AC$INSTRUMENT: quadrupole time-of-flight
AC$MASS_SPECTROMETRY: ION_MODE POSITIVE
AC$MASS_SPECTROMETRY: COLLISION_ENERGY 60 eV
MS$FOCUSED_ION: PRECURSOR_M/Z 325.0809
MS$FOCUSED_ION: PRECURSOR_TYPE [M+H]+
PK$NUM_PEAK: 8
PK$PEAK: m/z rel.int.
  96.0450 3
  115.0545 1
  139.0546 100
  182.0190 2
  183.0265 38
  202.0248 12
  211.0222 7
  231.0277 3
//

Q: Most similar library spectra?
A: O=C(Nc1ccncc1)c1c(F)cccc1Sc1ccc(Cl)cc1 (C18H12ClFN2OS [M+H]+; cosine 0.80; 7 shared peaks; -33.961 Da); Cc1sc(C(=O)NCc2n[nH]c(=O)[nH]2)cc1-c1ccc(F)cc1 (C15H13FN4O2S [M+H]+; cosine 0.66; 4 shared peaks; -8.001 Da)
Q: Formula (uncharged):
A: C18H13FN2OS
Q: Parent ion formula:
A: C18H14FN2OS+
Q: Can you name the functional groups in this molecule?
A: amide; benzene ring; pyridine; aryl fluoride
Q: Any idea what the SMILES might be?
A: O=C(Nc1ccncc1)c1c(F)cccc1Sc1ccccc1
